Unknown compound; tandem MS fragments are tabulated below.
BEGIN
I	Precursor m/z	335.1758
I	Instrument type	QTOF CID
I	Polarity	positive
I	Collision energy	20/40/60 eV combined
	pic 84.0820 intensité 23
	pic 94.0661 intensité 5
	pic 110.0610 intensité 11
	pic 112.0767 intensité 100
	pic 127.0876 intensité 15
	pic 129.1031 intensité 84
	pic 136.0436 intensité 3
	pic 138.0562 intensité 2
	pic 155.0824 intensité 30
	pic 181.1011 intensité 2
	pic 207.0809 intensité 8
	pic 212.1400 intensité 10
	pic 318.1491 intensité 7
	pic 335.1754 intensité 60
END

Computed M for [M+H]+: 335.1758 - 1.0073 = 334.1685
Mass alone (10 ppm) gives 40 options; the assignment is C13H26N4O4S, error +3.1 ppm, RDBE 3.
Major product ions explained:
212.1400 C10H18N3O2+, loss of C3H9NO2S
155.0824 C7H11N2O2+, loss of C6H16N2O2S
129.1031 C6H13N2O+, loss of C7H14N2O3S
127.0876 C6H11N2O+, loss of C7H16N2O3S
112.0767 C6H10NO+, loss of C7H17N3O3S
110.0610 C6H8NO+, loss of C7H19N3O3S
84.0820 C5H10N+, loss of C8H17N3O4S; tetrahydropyridinium (piperidine type)
Product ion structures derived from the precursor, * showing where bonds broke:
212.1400 *CCCNC(=O)N1CCC(C(N)=O)CC1
155.0824 *C(=O)N1CCC(C(N)=O)CC1
129.1031 *N1CCC(C(N)=O)CC1
127.0876 *N1CCC(C(N)=O)CC1
Match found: C13H26N4O4S / CCN(CCCNC(=O)N1CCC(C(N)=O)CC1)S(C)(=O)=O
